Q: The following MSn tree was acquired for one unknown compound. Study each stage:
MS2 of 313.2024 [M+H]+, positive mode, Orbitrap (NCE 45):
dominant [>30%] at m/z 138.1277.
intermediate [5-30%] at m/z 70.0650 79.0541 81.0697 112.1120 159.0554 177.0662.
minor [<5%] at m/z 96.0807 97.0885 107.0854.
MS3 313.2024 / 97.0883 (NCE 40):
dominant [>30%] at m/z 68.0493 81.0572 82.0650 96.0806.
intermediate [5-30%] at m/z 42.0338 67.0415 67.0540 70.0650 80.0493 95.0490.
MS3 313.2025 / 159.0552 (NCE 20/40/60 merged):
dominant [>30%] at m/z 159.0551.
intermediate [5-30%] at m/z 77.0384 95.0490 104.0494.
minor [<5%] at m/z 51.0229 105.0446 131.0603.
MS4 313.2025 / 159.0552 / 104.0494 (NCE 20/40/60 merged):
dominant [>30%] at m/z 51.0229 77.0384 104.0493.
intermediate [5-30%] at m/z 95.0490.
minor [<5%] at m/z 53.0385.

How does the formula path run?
C18H25N4O+, minus C12H14N3O gives C6H11N+
C18H25N4O+, minus C9H18N2 gives C9H7N2O+, minus C2HNO gives C7H6N+
{"formula": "C18H24N4O", "smiles": "CN1C2CCCC1CC(NC(=O)c1nn(C)c3ccccc13)C2"}
